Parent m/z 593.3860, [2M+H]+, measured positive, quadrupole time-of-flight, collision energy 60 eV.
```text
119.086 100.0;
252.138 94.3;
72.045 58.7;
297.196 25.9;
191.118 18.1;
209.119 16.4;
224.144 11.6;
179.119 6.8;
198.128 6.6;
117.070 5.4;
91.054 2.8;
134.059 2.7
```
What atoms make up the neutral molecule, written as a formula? C19H24N2O
Peak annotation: 297.196 C19H25N2O+, 252.138 C17H18NO+, 224.144 C16H18N+, 209.119 C15H15N+, 191.118 C11H15N2O+, 179.119 C10H15N2O+, 119.086 C9H11+, 72.045 C3H6NO+
Enter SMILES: Cc1ccc(CCNc2cc(C(=O)N(C)C)ccc2C)cc1
